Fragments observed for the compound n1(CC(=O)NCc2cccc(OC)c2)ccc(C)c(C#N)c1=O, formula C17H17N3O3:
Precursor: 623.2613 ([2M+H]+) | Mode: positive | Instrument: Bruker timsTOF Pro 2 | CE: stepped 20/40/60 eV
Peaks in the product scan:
mz,intensity,formula
119.0611,24,C7H7N2+
121.0656,169,C8H9O+
147.0563,285,C8H7N2O+
175.0508,999,C9H7N2O2+
312.1350,500,C17H18N3O3+
